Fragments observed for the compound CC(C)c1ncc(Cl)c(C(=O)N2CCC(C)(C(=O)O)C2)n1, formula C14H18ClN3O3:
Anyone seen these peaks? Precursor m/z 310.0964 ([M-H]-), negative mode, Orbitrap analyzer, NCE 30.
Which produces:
ABUNDANT:
155.0385 [C7H8ClN2-] / 173.0491
LESS ABUNDANT:
266.1069 [C13H17ClN3O-] / 310.0968 [C14H17ClN3O3-]
LOW ABUNDANCE:
104.0356 / 199.0285
